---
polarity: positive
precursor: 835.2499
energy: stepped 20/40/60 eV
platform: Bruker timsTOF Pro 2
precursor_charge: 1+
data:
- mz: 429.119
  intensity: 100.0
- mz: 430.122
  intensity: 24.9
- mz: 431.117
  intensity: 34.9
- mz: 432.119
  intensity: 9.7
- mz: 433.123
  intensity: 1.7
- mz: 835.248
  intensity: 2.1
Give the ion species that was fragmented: [2M+Na]+. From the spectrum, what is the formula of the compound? C20H23ClN2O5.
